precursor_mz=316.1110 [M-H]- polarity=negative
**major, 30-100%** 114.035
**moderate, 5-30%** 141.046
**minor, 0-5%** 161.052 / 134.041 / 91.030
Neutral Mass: 317.1176
Candidate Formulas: C16H16FN3O3 (+2.2 ppm), C9H24N3O5PS (+2.7 ppm), C9H13F2N9O2 (+7.1 ppm), C10H25Cl2N5S (-7.9 ppm), C9H21F2N5OS2 (+8.6 ppm); 51 CHNOPSFCl formulas within 10 ppm
Formula: C16H16FN3O3
Smiles: CC(NC(=O)c1ccc(-n2cccn2)c(F)c1)(C(=O)O)C1CC1
Instrument: Bruker timsTOF Pro 2
Collision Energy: 60 eV
Ccs: 178.7
